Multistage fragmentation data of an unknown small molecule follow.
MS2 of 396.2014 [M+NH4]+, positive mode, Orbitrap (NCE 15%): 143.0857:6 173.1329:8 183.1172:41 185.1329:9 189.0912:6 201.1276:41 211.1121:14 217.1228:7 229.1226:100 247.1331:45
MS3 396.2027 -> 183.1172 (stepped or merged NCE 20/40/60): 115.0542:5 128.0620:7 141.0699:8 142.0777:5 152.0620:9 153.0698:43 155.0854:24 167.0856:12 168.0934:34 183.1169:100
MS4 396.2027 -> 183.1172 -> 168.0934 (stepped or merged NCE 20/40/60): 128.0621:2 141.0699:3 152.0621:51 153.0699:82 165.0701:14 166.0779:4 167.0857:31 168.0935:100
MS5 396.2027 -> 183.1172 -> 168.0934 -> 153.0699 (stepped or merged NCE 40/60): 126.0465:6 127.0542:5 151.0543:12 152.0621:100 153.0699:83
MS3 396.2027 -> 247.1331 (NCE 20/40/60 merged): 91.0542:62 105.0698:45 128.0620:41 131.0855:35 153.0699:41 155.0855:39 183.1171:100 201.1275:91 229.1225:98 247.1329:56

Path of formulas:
C20H30NO7+ -(C6H15NO7)-> C14H15+ -(CH3)-> C13H12+ -(CH3)-> C12H9+
C20H30NO7+ -(C5H11NO4)-> C15H19O3+
1. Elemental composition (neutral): C20H26O7
2. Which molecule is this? cnicin
3. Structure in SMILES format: C=C(C(=O)OC1CC(C)=CCCC(CO)=CC2OC(=O)C(=C)C21)C(O)CO
4. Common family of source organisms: Asteraceae
